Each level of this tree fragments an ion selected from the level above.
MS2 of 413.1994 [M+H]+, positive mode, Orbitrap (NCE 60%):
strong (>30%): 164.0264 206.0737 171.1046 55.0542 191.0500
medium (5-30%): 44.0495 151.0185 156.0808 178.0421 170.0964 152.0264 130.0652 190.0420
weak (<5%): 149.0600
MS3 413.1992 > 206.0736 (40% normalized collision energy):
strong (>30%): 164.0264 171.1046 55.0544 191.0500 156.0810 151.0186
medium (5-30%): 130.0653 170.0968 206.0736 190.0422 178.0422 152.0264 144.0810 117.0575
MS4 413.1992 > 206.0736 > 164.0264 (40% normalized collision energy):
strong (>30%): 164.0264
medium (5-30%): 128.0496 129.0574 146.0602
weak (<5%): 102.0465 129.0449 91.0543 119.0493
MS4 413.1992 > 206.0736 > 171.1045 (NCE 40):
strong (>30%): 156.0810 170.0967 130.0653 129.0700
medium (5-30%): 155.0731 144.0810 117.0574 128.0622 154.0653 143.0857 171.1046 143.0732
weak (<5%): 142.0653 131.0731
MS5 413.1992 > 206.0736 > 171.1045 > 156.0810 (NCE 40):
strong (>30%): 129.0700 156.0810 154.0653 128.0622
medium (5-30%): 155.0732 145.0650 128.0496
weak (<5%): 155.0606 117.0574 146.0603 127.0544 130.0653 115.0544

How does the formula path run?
C24H30ClN2O2+ -(C12H17NO2)-> C12H13ClN+ -(C3H6)-> C9H7ClN+
C24H30ClN2O2+ -(C12H17NO2)-> C12H13ClN+ -(Cl)-> C12H13N+ -(CH3)-> C11H10N+
So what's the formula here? C24H29ClN2O2. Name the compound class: Organoheterocyclic compounds > Indoles and derivatives > Indoles. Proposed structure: CC(C)(Cc1c[nH]c2ccc(Cl)cc12)NCCOc1ccccc1OCC1CC1.
